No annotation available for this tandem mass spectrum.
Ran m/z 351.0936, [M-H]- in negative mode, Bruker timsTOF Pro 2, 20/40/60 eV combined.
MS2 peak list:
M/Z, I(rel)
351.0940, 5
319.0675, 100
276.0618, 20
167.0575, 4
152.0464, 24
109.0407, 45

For [M-H]- the neutral molecule weighs 351.0936 + 1.0073 = 352.1009.
Taking C15H17FN4O3S from the 106 candidates at 10 ppm (+1.0 ppm error, RDBE 9).
Sub-formulas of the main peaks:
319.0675 C14H12FN4O2S-, loss of methanol (CH4O)
276.0618 C13H11FN3OS-, loss of C2H5NO2
109.0407 C5H5N2O-, loss of C10H11FN2O2S
Structural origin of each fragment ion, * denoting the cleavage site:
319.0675 *C(=O)NC(C)(C)C(=O)Nc1nnc(Cc2ccc(F)cc2)s1
276.0618 *C(C)(C)C(=O)Nc1nnc(Cc2ccc(F)cc2)s1
Which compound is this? methyl N-[1-({5-[(4-fluorophenyl)methyl]-1,3,4-thiadiazol-2-yl}carbamoyl)-1-methylethyl]carbamate, C15H17FN4O3S, SMILES COC(=O)NC(C)(C)C(=O)Nc1nnc(Cc2ccc(F)cc2)s1.
